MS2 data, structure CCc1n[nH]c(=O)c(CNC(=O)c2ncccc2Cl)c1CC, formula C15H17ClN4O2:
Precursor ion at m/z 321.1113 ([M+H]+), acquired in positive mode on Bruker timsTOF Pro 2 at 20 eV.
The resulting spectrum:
137.1081=6%,157.0169=6%,165.1031=100%,303.1012=8%,321.1121=80%
Ion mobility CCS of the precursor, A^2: 173.4
